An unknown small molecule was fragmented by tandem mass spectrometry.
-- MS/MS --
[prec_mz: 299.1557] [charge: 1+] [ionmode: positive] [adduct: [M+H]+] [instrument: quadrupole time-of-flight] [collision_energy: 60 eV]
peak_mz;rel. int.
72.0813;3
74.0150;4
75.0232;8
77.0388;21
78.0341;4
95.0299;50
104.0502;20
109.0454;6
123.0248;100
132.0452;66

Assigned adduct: [M+H]+. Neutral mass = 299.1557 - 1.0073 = 298.1484 Da.
Elemental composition C18H19FN2O (+0.9 ppm, RDBE 10), picked from 27 formulas within 10 ppm.
Going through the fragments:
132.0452 C8H6NO+, loss of C10H14FN
123.0248 C7H4FO+, loss of C11H16N2
109.0454 C7H6F+, loss of C11H14N2O; fluorobenzyl
95.0299 C6H4F+, loss of C12H16N2O
77.0388 C6H5+, loss of C12H15FN2O; phenyl
75.0232 C6H3+, loss of C12H17FN2O
74.0150 C6H2+, loss of C12H18FN2O
Structural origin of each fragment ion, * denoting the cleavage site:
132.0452 *Cc1ccccc1NC(*)=O
123.0248 *C(=O)c1ccccc1F
95.0299 *c1ccccc1F
Note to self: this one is C(c1ccccc1NC(=O)c1ccccc1F)N1CCCC1, C18H19FN2O.
